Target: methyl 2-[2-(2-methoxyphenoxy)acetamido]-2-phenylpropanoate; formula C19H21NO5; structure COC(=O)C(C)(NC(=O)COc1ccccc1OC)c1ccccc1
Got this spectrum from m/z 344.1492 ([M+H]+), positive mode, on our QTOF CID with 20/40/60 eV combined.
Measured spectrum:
(77.0396,9) <C6H5+>
(91.0551,5) <C7H7+>
(103.0551,100) <C8H7+>
(105.0342,2) <C7H5O+>
(109.0656,3) <C7H9O+>
(120.0814,7) <C8H10N+>
(121.0291,8) <C7H5O2+>
(122.0370,39) <C7H6O2+>
(131.0498,21) <C9H7O+>
(132.0815,3) <C9H10N+>
(135.0813,45) <C9H11O+>
(137.0605,41) <C8H9O2+>
(163.0760,34) <C10H11O2+>
(182.0818,32) <C9H12NO3+>
(256.1339,3) <C16H18NO2+>
(284.1288,19) <C17H18NO3+>
CCS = 175.2
